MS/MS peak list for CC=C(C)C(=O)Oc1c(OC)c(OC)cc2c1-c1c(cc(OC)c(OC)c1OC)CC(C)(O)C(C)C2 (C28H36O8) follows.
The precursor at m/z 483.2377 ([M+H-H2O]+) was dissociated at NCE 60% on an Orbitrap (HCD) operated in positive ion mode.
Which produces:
Peak	mz	Intensity	ion
1	53.0384	0.02	C4H5+
2	55.0539	1.00	C4H7+
3	83.0487	0.53	C5H7O+
4	247.0952	0.02
5	337.1073	0.03	C20H17O5+
6	349.1071	0.02	C21H17O5+
7	365.1009	0.03	C21H17O6+
